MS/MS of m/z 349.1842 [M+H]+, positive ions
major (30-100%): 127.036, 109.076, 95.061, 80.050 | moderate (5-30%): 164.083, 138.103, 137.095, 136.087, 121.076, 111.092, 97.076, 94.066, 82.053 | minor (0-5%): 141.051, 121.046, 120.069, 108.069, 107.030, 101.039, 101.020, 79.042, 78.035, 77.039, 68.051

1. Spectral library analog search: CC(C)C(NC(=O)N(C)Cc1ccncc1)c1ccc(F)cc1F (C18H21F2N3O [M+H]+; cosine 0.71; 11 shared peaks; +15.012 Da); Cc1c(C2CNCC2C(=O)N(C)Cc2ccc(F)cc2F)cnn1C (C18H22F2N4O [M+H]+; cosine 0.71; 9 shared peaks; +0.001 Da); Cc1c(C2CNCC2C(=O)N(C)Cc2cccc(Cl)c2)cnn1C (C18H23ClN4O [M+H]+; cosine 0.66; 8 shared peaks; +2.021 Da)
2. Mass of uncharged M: 348.1762
3. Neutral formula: C18H22F2N4O
4. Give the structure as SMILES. c1cc(F)cc(F)c1C(NC(=O)NCc1cc(C)nc(C)n1)C(C)C
5. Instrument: Bruker timsTOF Pro 2
6. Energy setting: 60 eV
7. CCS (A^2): 184.8
